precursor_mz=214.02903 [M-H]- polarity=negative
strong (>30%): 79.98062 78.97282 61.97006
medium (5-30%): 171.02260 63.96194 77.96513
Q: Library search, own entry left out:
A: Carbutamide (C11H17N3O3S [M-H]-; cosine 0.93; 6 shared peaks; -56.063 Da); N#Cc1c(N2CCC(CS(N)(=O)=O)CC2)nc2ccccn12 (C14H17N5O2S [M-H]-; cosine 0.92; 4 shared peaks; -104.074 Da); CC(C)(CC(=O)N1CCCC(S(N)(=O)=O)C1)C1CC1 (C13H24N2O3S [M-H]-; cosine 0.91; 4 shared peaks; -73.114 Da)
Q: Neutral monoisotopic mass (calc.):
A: 215.0365
Q: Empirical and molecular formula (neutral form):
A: C7H9N3O3S
Q: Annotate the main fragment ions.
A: 79.98062 H2NO2S-; 78.97282 HNO2S-; 61.97006 NOS-
Q: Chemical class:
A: Benzene and substituted derivatives / Benzenesulfonamides
Q: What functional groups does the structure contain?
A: aniline nitrogen, sulfonamide, urea, benzene ring
Q: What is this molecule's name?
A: Sulfacarbamide
Q: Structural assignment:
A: C(N)(=O)NS(=O)(=O)c1ccc(N)cc1
Q: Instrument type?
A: Orbitrap ID-X
Q: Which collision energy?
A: NCE 60%
